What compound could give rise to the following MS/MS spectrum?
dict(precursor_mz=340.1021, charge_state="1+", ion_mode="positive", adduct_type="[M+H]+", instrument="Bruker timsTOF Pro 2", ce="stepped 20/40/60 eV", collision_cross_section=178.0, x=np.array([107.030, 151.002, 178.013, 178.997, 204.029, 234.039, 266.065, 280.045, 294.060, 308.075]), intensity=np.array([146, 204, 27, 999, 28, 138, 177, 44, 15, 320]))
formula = C16H18FNO4S
smiles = CCOC(=O)C(CCOC)NC(=O)c1cc2cc(F)ccc2s1
